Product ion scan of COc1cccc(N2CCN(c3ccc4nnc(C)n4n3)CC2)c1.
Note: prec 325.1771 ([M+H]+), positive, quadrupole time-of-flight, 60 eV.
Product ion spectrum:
- +++ (> 30 %): 162.0806,135.0670 [C6H7N4+],134.0604 [C8H8NO+],107.0510 [C7H7O+]
- ++ (5–30 %): 148.0749 [C9H10NO+],120.0449 [C7H6NO+],108.0563,77.0393 [C6H5+]
Ion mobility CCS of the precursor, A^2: 183.7
